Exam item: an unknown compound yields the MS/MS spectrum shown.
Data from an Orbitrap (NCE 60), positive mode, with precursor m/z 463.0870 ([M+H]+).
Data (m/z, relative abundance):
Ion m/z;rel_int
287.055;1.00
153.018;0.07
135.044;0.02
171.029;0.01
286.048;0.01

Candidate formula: C21H18O12. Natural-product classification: Shikimates and Phenylpropanoids / Flavonoids / Flavones. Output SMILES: O=C(O)C1OC(Oc2cc(-c3cc(=O)c4c(O)cc(O)cc4o3)ccc2O)C(O)C(O)C1O. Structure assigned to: Luteolin 3'-o-glucuronide. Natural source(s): Salvia officinalis, Salvia rosmarinus, Melissa officinalis and 1 more.
